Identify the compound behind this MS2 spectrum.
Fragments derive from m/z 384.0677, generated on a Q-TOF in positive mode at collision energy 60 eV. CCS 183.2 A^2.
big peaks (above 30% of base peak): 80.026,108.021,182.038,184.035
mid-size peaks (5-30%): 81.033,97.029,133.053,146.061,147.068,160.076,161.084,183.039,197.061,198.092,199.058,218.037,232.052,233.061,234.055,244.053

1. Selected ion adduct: [M+H]+
2. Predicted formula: C17H18ClNO5S
3. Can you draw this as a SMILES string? COc1ccc(Cl)c2c1N(C(=O)c1ccc(CS(C)(=O)=O)o1)CCC2
